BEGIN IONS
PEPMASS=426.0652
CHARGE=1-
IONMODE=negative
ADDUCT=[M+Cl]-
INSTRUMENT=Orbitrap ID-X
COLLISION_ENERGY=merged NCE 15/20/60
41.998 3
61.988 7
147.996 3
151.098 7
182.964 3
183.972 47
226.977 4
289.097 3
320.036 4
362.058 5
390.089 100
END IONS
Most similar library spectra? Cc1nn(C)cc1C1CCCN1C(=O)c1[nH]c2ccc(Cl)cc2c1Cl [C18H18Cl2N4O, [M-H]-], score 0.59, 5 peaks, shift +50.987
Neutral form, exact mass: 391.0967
Formula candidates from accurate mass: C18H19Cl2N5O (-2.2 ppm), C13H15F6N3O4 (-2.2 ppm), C14H22N3O6PS (-2.3 ppm), C12H16F2N7O4P (-2.9 ppm); 79 CHNOPSFCl formulas within 5 ppm
What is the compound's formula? C18H19Cl2N5O
Assign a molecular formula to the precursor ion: C18H19Cl3N5O-
Identify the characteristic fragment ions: 41.998 = cyanate
What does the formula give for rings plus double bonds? 11
Assigned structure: CCn1cnnc1C1CCN(C(=O)c2cc3c(Cl)c(Cl)ccc3[nH]2)CC1
